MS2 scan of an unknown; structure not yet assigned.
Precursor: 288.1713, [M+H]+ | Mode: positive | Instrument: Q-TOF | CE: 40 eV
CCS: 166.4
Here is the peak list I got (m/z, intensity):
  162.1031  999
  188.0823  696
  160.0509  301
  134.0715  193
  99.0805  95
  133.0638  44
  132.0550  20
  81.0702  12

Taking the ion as [M+H]+, the neutral mass is 288.1713 - 1.0073 = 287.1640 Da.
Exam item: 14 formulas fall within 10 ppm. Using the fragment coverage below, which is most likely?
C9H21N9S -0.1 ppm, 99%
C16H21N3O2 +2.3 ppm, 100%
C14H26NO3P -3.5 ppm, 97%
C15H26ClNO2 -4.1 ppm, 97%
Fragment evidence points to C16H21N3O2; deviation +2.3 ppm, 8 rings plus double bonds.
Breaking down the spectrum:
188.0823 C10H10N3O+, loss of C6H12O
162.1031 C9H12N3+, loss of C7H10O2
160.0509 C8H6N3O+, loss of C8H16O
134.0715 C7H8N3+, loss of C9H14O2
99.0805 C6H11O+, loss of C10H11N3O
Cleaved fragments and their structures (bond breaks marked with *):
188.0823 *C(=O)Nc1nc2ccccc2n1CC
162.1031 *Nc1nc2ccccc2n1CC
160.0509 *C(=O)Nc1nc2ccccc2n1*
134.0715 *Nc1nc2ccccc2n1*
So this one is N-(1-ethyl-1H-1,3-benzodiazol-2-yl)-2-methyloxane-3-carboxamide, C16H21N3O2, with SMILES CCn1c(NC(=O)C2CCCOC2C)nc2ccccc21.
